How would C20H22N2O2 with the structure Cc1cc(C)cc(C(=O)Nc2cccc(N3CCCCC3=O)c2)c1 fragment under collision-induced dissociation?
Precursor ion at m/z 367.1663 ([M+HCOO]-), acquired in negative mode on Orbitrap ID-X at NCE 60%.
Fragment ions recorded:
{41.998, 10}(CNO-) {44.998, 100} {133.041, 6}(C7H5N2O-) {159.056, 69}(C9H7N2O-) {171.092, 8}(C11H11N2-) {215.081, 9}(C12H11N2O2-) {265.133, 10}(C17H17N2O-) {321.160, 64}(C20H21N2O2-)
